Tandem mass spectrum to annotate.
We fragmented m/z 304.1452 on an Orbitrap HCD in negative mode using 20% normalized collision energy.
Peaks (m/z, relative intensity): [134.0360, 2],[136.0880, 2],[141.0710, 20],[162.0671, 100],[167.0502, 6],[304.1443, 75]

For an [M-H]- ion, the uncharged species has mass 304.1452 + 1.0073 = 305.1525 Da.
At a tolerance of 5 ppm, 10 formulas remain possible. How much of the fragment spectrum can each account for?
C9H17F2N9O +0.2 ppm, 100%
C19H19N3O -1.1 ppm, 100%
C11H21ClFN7 -2.0 ppm, 85%
C12H16FN9 +4.0 ppm, 17%
C16H20FN3O2 -4.8 ppm, 100%
Rather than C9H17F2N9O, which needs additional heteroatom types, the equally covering C19H19N3O is selected (-1.1 ppm, RDBE 12).
Identify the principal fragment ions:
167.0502 C12H7O-, loss of C7H11N3
162.0671 C8H8N3O-, loss of C11H10
141.0710 C11H9-, loss of C8H9N3O
Fragment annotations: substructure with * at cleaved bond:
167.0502 *C(=O)Cc1ccc2ccccc2c1
162.0671 *C(=O)Nc1cc(C2CCC2)[nH]n1
141.0710 *Cc1ccc2ccccc2c1
Solution: CDK5 inhibitor 20-223 (C19H19N3O), SMILES O=C(Cc1ccc2ccccc2c1)Nc1cc(C2CCC2)[nH]n1.
Similar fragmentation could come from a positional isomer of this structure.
